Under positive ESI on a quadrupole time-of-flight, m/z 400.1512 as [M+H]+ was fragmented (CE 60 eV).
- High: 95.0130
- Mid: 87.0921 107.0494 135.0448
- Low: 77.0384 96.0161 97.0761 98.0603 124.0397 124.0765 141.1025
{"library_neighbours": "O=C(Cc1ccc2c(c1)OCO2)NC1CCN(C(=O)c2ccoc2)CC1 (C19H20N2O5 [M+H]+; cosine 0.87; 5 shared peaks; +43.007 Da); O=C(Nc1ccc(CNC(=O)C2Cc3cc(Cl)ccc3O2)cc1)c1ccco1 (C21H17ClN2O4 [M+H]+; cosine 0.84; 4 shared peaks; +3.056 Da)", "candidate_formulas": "C21H25N3OS2 (0.0 ppm), C20H21N3O6 (+2.2 ppm), C15H28Cl2FN5S (+3.2 ppm); 125 CHNOPSFCl formulas within 10 ppm", "formula": "C20H21N3O6", "fragments": "135.0448 C8H7O2+, 124.0397 C6H6NO2+, 107.0494 C7H7O+, 98.0603 C5H8NO+, 95.0130 C5H3O2+, 87.0921 C4H11N2+", "diagnostic_ions": "77.0384 = phenyl", "groups": "amide; benzene ring; piperazine; furan", "name": "N-{2-[4-(2,3-dihydro-1,4-benzodioxine-2-carbonyl)piperazin-1-yl]-2-oxoethyl}furan-2-carboxamide", "smiles": "c1ccc(C(=O)NCC(=O)N2CCN(C(=O)C3COc4ccccc4O3)CC2)o1"}
